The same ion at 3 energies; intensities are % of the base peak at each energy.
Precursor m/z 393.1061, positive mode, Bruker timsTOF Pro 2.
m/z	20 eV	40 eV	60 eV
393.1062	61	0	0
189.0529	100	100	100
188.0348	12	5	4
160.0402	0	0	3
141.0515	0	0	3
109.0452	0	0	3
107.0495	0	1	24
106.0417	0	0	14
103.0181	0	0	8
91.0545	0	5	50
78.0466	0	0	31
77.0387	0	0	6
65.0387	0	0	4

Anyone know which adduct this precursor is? [M+H]+
What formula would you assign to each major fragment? 189.0529 C9H8F3O+, 107.0495 C7H7O+, 106.0417 C7H6O+, 91.0545 C7H7+, 78.0466 C6H6+
Give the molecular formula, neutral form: C19H15F3N2O4
What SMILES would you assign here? CN1C(=O)c2ccc(C(=O)NCc3cccc(OCC(F)(F)F)c3)cc2C1=O
